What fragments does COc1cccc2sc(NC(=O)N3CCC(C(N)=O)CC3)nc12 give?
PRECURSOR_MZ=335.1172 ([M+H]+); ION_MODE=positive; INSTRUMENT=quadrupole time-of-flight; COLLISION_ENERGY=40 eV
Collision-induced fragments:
207.023 1.00; 191.999 0.38; 112.076 0.22; 129.103 0.09; 84.081 0.04
